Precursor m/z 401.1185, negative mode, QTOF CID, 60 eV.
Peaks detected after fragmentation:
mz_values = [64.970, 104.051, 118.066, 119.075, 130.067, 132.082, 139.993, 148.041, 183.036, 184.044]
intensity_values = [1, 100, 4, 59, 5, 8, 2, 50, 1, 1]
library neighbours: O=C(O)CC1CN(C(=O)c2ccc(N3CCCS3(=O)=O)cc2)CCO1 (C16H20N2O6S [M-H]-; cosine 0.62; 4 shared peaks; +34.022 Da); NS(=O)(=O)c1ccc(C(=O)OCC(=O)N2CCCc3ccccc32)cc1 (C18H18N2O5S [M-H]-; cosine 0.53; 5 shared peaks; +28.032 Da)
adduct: [M-H]-
neutral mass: 402.1249
formula: C20H22N2O5S
smiles: CCNS(=O)(=O)c1ccc(C(=O)OCC(=O)N2CCCc3ccccc32)cc1
